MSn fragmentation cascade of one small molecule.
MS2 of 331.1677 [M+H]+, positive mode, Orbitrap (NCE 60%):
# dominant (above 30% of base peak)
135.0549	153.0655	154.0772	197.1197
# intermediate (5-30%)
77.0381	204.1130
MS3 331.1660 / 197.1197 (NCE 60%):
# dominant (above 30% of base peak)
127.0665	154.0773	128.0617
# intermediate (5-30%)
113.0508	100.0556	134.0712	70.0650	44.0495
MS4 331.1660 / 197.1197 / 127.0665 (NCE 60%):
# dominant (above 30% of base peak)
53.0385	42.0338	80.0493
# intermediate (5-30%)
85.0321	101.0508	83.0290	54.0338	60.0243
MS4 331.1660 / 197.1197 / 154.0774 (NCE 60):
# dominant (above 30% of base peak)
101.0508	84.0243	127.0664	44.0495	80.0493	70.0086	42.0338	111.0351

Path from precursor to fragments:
C16H20FN6O+, minus C7H6N2O gives C9H14FN4+, minus C2H5N gives C7H9FN3+
{"formula": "C16H19FN6O", "smiles": "Cc1ncnc(N2CCN(C(=O)c3cc(C4CC4)[nH]n3)CC2)c1F"}
